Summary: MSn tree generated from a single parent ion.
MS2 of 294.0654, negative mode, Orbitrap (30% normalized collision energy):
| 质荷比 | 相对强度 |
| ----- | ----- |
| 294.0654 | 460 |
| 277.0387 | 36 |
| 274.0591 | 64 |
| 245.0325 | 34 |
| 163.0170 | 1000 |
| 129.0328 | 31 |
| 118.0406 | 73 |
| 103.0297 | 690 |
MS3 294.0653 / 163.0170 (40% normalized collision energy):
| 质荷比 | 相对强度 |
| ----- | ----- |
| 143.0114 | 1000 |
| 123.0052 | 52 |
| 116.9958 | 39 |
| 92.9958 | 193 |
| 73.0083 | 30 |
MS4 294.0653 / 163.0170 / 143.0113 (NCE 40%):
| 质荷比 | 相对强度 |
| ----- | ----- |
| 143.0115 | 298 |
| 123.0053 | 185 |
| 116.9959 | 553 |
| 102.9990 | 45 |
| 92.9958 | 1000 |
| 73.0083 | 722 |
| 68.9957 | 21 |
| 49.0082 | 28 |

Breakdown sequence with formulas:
C14H8F4N3-, minus C7H5N3 gives C7H3F4-, minus FH gives C7H2F3-
1. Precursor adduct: [M-H]-
2. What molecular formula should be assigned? C14H9F4N3
3. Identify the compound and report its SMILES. N#Cc1ccc(NCc2cc(F)cc(C(F)(F)F)c2)cn1
